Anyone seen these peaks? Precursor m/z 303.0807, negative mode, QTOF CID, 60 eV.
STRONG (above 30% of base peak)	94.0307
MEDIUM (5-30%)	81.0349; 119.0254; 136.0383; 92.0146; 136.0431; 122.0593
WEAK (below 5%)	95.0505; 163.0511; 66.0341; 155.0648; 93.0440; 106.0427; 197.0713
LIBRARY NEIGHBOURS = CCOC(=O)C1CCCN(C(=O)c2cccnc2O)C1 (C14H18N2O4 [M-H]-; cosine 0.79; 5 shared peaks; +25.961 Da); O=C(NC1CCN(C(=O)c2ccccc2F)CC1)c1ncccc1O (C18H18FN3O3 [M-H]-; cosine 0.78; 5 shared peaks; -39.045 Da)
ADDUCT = [M-H]-
FORMULA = C15H16N2O3S
PRECURSOR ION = C15H15N2O3S-
FRAGMENTS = 136.0383 C7H6NO2-; 122.0593 C7H8NO-; 119.0254 C6H3N2O-; 95.0505 C6H7O-; 94.0307 C5H4NO-; 92.0146 C5H2NO-; 81.0349 C5H5O-
RDBE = 9
SMILES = c1cnc(O)c(C(=O)N2CCSCC2c2ccc(C)o2)c1
